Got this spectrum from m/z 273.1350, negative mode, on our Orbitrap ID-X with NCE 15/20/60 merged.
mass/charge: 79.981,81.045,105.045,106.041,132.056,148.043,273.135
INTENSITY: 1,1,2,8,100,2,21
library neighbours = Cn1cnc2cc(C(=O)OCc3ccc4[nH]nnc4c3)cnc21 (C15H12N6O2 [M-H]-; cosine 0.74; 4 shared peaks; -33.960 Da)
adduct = [M-H]-
formula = C14H18N4O2
fragments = 132.056 C7H6N3-
rdbe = 8
groups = urea, pyridine, imidazole
smiles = CC1(NC(=O)Nc2ccn3ccnc3c2)CCCOC1
